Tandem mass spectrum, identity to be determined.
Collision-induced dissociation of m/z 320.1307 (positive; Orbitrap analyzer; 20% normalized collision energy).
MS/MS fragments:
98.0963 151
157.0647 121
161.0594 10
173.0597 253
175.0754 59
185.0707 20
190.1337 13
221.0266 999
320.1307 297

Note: [M+H]+ assumed; M = 320.1307 - 1.0073 = 319.1234 Da.
Entry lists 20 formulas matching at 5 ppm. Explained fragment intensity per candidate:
C17H21NO3S -2.5 ppm, 98%
C8H23FN5O3PS -2.8 ppm, 99%
C9H23ClFN5O2S -3.4 ppm, 86%
Candidate C17H21NO3S preferred (-2.5 ppm, RDBE 8); candidates such as C8H23FN5O3PS achieve the same coverage only with more heteroatom kinds.
Which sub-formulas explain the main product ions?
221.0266 C11H9O3S+, loss of C6H13N
157.0647 C11H9O+, loss of C6H13NO2S
98.0963 C6H12N+, loss of C11H10O3S
Identified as COc1ccc(S(=O)(=O)N2CCCC(C)C2)c2ccccc12 (molecular formula C17H21NO3S).
